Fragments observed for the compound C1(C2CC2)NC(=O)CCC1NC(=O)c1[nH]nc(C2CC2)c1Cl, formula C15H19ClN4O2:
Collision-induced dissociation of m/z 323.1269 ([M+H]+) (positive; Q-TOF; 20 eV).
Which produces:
idx	m/z	rel_int	label
1	93.0704	3	C7H9+
2	110.0970	6	C7H12N+
3	121.0655	8	C8H9O+
4	137.1076	4	C8H13N2+
5	138.0921	100	C8H12NO+
6	169.0170	69	C7H6ClN2O+
7	186.0436	32	C7H9ClN3O+
8	278.1059	10	C14H17ClN3O+
9	288.0912	2	C15H15ClN3O+
10	305.1170	12	C15H18ClN4O+
11	306.1013	25	C15H17ClN3O2+
12	323.1280	29	C15H20ClN4O2+
Collision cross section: 181.4
